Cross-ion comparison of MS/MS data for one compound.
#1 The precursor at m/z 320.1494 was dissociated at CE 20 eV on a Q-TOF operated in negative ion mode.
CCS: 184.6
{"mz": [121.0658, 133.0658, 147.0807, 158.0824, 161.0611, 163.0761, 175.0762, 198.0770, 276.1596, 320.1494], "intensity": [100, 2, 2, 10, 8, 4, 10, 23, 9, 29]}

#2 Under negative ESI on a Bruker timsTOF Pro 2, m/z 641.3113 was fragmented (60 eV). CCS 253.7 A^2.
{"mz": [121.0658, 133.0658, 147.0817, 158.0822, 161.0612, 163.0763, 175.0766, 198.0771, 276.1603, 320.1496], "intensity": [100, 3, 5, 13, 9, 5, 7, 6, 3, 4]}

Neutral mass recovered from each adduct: 321.1567 from 320.1494 as [M-H]-, 321.1593 from 641.3113 as [2M-H]-.
Deduce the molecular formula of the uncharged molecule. C17H23NO5
Give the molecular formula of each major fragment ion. from the [M-H]- precursor, 276.1596 C16H22NO3-; 198.0770 C9H12NO4-; 175.0762 C11H11O2-; 158.0824 C7H12NO3-; 121.0658 C8H9O-
Candidate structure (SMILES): Cc1ccc(OCC(=O)N(CC(=O)O)C2CCOCC2)c(C)c1
What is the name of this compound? 2-[2-(2,4-dimethylphenoxy)-N-(oxan-4-yl)acetamido]acetic acid
